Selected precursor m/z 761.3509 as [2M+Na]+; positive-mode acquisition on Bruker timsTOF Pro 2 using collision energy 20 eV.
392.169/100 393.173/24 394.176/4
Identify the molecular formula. C19H23N5O3
